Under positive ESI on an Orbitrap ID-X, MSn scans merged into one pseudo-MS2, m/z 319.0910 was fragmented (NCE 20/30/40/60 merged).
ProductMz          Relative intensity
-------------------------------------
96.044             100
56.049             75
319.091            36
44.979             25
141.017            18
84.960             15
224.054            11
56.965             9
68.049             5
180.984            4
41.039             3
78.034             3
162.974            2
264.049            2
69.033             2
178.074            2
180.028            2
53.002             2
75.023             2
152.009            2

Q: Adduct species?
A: [M+H]+
Q: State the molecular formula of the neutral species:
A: C16H15FN2O2S
Q: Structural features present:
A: amide, thioether, benzene ring, pyridine, aryl fluoride
Q: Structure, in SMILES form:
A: O=C(CSc1ccc(F)cc1)N1CC(Oc2ccncc2)C1
Q: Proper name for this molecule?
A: 2-[(4-fluorophenyl)sulfanyl]-1-[3-(pyridin-4-yloxy)azetidin-1-yl]ethan-1-one
